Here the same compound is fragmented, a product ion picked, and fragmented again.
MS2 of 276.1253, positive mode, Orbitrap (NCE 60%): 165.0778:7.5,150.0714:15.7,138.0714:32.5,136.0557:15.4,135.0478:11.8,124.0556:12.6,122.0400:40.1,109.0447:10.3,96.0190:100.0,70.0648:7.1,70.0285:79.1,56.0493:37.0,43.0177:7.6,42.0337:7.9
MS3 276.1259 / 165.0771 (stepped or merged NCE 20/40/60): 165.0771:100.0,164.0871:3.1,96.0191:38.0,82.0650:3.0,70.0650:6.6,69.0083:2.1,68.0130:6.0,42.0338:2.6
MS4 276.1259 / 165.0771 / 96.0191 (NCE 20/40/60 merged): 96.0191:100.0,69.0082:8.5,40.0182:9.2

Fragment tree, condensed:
C13H15FN5O+, minus C6H6FN gives C7H9N4O+, minus C4H7N gives C3H2N3O+
{"adduct": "[M+H]+", "formula": "C13H14FN5O", "smiles": "O=C(c1cn[nH]n1)N1CCN(c2ccc(F)cc2)CC1", "name": "1-(4-fluorophenyl)-4-(1H-1,2,3-triazole-4-carbonyl)piperazine"}
